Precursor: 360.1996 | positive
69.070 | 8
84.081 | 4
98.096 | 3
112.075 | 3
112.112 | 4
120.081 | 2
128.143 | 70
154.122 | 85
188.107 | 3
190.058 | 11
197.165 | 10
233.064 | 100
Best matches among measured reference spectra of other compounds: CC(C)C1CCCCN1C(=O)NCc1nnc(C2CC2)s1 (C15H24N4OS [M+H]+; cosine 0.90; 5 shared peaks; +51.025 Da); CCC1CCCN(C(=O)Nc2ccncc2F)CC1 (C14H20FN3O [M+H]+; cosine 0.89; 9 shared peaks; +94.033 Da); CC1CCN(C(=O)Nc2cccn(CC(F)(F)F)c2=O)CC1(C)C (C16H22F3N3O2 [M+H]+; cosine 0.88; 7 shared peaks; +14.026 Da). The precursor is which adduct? [M+H]+. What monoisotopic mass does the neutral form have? 359.1933. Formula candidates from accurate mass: C19H23F2N5 (+0.5 ppm), C14H29N7S2 (-0.7 ppm), C16H32F3NS2 (-1.4 ppm), C11H27F2N7O2S (+2.3 ppm), C16H24F3N5O (-2.7 ppm); 20 CHNOPSFCl formulas within 5 ppm. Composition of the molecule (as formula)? C16H24F3N5O. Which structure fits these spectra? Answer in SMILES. CC1(C)CCCN(C(=O)NCCNc2nccc(C(F)(F)F)n2)CC1. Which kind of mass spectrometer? Orbitrap ID-X. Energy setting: NCE 30%.
